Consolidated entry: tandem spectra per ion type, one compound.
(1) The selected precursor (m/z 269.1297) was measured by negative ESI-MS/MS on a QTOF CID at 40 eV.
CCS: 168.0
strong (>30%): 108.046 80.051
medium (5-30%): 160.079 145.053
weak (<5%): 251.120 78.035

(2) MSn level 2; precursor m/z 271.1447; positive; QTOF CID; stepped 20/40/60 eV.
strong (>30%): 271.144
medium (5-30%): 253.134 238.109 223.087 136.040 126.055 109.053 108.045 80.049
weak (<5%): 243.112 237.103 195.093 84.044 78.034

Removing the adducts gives 270.1370 from 269.1297 as [M-H]-; 270.1374 from 271.1447 as [M+H]+.
FORMULA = C16H18N2O2
FRAGMENTS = from the [M+H]+ precursor, 253.134 C16H17N2O+, 238.109 C15H14N2O+, 223.087 C14H11N2O+, 109.053 C6H7NO+, 80.049 C5H6N+
SMILES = CCc1cccc(C)c1NC(=O)c1ccn(C)c(=O)c1
